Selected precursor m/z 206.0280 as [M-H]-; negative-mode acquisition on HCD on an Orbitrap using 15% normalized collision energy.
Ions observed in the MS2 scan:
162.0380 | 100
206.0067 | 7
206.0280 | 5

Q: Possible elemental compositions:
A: C10H9NO2S (-0.6 ppm), C4H8F3NO5 (-0.9 ppm), C7H7F2NO4 (+4.6 ppm); 5 CHNOPSFCl formulas within 5 ppm
Q: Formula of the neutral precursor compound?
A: C10H9NO2S
Q: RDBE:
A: 7
Q: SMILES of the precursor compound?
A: Cc1ccc2c(C)c(C(=O)O)sc2n1
